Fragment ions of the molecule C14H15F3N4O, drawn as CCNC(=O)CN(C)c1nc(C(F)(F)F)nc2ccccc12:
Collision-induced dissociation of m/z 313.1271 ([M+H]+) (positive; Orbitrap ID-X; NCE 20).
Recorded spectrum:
85.076 5 C4H9N2+
135.055 3
164.055 15
227.066 2
229.025 13
240.074 6 C11H9F3N3+
242.091 2 C11H11F3N3+
313.127 100 C14H16F3N4O+
